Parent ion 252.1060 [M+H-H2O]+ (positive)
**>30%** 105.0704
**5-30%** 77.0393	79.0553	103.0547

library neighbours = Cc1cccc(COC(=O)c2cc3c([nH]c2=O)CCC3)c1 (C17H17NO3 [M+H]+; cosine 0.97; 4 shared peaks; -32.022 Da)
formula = C13H19NO3S
fragments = 105.0704 C8H9+; 103.0547 C8H7+; 79.0553 C6H7+; 77.0393 C6H5+
smiles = O=S(=O)(CCc1ccccc1)NC1CCCC1O
instrument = Bruker timsTOF Pro 2
collision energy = 40 eV
ccs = 151.3
